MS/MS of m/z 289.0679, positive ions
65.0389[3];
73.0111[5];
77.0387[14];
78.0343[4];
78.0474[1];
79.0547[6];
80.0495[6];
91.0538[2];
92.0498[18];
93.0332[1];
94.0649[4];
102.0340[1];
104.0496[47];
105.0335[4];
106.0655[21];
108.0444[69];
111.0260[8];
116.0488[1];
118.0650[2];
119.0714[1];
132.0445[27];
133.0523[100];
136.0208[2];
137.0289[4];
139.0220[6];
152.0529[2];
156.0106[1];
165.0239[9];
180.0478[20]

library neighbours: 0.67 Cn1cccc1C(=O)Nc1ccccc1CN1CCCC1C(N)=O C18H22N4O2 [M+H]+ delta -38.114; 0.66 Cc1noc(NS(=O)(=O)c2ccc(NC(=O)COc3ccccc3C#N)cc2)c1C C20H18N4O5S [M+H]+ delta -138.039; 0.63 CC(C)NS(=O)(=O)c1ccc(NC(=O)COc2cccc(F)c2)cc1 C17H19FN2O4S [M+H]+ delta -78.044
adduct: [M+H]+
formula: C11H16N2O3S2
fragments: 180.0478 C9H10NOS+, 133.0523 C8H7NO+, 132.0445 C8H6NO+, 106.0655 C7H8N+, 104.0496 C7H6N+
diagnostic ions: 77.0387 = phenyl
smiles: CSCC(=O)Nc1ccc(S(=O)(=O)N(C)C)cc1
instrument: Bruker timsTOF Pro 2
collision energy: 40 eV
ccs: 167.9
